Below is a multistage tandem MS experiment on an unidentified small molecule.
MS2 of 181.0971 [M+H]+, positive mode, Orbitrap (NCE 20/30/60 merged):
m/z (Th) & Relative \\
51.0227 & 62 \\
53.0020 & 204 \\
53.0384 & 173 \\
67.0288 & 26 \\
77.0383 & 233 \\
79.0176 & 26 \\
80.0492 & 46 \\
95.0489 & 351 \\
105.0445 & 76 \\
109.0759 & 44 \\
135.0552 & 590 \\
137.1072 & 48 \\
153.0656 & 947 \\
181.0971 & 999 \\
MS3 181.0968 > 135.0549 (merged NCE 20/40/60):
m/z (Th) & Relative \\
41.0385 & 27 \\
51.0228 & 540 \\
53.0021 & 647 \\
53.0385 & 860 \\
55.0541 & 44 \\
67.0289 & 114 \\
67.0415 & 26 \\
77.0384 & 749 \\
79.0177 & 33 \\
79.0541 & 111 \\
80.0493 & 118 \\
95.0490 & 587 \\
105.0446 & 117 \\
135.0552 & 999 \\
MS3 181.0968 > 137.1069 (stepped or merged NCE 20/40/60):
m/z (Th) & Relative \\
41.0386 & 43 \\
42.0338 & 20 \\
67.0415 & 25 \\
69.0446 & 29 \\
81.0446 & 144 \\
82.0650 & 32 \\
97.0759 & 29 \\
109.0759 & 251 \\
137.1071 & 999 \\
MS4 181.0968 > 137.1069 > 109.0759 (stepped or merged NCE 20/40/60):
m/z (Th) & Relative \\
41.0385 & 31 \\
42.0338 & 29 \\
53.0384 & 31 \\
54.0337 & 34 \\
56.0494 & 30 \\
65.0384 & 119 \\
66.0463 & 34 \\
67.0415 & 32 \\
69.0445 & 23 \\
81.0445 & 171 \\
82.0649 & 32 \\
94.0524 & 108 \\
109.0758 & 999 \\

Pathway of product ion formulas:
C9H13N2O2+ -(C2H6O)-> C7H7N2O+
C9H13N2O2+ -(CO2)-> C8H13N2+ -(C2H4)-> C6H9N2+
{"formula": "C9H12N2O2", "smiles": "CCn1nc(C2CC2)cc1C(=O)O"}
